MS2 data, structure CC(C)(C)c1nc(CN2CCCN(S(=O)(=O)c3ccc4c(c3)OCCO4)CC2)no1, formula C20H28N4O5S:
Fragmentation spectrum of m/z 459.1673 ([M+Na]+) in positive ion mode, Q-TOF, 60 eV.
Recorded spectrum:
82.066:16 107.012:16 111.091:22 112.100:16 135.044:100 151.040:18 163.052:34 199.009:16
CCS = 211.4
